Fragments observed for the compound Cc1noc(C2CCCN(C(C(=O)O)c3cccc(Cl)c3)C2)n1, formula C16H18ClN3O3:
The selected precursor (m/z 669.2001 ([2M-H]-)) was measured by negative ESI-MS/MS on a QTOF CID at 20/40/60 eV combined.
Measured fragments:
peak	MZ	Relative intensity [%]
1	68.0004	4
2	125.0163	15
3	137.0705	7
4	290.1069	100
